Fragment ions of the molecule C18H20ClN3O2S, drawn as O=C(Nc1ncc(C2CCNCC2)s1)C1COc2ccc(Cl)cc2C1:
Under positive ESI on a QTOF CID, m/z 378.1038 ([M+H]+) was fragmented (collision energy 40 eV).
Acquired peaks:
80.050 [4]  82.066 [14](C5H8N+)  84.081 [15](C5H10N+)  91.055 [6](C7H7+)  96.081 [5]  101.017 [7](C3H5N2S+)  103.055 [6](C8H7+)  108.081 [96]  121.076 [4]  129.049 [6]  132.057 [8]  139.032 [23](C8H8Cl+)  141.049 [4](C6H9N2S+)  142.069 [11]  150.103 [5]  167.026 [37](C9H8ClO+)  167.064 [24](C8H11N2S+)  184.091 [100](C8H14N3S+)  196.091 [9](C9H14N3S+)  378.105 [8](C18H21ClN3O2S+)
